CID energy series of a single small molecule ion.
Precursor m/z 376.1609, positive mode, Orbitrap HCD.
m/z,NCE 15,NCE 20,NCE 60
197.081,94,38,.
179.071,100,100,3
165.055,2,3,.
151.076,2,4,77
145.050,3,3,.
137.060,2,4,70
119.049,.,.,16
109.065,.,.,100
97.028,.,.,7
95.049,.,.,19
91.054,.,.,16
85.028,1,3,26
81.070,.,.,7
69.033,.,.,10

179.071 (C10H11O3+) rules the low-energy spectrum, and 109.065 (C7H9O+) rules the high-energy one.
Question: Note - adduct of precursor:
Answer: [M+NH4]+
Question: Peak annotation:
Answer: 197.081 C10H13O4+, 179.071 C10H11O3+, 151.076 C9H11O2+, 137.060 C8H9O2+, 119.049 C8H7O+, 109.065 C7H9O+, 95.049 C6H7O+, 91.054 C7H7+
Question: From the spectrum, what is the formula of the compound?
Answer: C16H22O9
Question: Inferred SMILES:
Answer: COc1c(CCC(=O)O)cccc1OC1OC(CO)C(O)C(O)C1O
